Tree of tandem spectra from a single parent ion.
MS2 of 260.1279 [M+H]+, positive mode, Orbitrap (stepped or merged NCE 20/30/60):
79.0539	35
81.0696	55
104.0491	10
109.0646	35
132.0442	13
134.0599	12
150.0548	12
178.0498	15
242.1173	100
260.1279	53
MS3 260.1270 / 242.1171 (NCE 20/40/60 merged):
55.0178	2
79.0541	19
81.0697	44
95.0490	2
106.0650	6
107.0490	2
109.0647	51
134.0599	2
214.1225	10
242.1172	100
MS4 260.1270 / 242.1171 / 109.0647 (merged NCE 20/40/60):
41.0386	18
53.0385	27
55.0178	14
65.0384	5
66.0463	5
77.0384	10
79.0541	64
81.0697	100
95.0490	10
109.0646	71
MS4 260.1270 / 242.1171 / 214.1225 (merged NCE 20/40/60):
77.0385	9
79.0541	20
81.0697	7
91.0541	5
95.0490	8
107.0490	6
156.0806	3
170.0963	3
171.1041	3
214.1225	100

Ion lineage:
C15H18NO3+, minus H2O gives C15H16NO2+, minus C8H7NO gives C7H9O+
C15H18NO3+, minus H2O gives C15H16NO2+, minus CO gives C14H16NO+
{"formula": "C15H17NO3", "smiles": "Cc1ccc(NC(=O)C2C3CCCC32)cc1C(=O)O"}
